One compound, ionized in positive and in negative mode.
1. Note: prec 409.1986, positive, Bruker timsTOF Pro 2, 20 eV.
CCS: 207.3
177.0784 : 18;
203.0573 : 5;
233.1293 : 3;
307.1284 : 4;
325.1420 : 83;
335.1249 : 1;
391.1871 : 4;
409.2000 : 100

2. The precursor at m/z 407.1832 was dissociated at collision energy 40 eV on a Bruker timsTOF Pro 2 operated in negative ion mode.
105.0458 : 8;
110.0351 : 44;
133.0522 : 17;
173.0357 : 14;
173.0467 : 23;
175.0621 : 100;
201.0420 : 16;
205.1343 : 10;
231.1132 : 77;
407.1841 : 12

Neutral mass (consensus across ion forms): 408.1913 from 409.1986 as [M+H]+; 408.1905 from 407.1832 as [M-H]-
Q: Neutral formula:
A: C21H24N6O3
Q: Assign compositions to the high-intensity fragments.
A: from the [M-H]- precursor, 231.1132 C13H15N2O2-; 201.0420 C9H5N4O2-; 175.0621 C8H7N4O-; 173.0467 C8H5N4O-; 133.0522 C6H5N4-
Q: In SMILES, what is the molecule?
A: Cc1ccc(NC(=O)C(C)(C)C)cc1NC(=O)c1cnn(-c2ccc(=O)[nH]n2)c1C
